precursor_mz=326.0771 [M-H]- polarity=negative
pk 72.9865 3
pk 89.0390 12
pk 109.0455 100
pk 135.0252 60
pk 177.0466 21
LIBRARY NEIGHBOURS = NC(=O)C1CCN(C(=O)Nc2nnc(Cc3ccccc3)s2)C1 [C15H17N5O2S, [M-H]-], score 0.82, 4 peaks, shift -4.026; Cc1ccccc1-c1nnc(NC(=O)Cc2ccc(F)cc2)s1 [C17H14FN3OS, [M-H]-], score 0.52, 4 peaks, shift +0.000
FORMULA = C17H14FN3OS
FRAGMENTS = 135.0252 C8H4FO-; 109.0455 C7H6F-; 89.0390 C7H5-
SMILES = O=C(Cc1cccc(F)c1)Nc1nnc(Cc2ccccc2)s1
INSTRUMENT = Bruker timsTOF Pro 2
COLLISION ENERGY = 60 eV
CCS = 183.4
